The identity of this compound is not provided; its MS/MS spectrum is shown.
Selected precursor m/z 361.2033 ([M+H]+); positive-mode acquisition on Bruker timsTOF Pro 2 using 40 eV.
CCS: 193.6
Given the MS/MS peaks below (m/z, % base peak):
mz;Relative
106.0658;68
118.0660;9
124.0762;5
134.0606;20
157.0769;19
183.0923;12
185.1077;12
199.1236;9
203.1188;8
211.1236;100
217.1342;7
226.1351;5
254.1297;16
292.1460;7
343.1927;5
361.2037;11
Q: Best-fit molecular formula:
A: C22H24N4O
Q: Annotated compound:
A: 4-ethyl-2-[2-(4-phenyl-1H-imidazol-2-yl)piperidine-1-carbonyl]pyridine
Q: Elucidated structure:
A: CCc1ccnc(C(=O)N2CCCCC2c2nc(-c3ccccc3)c[nH]2)c1
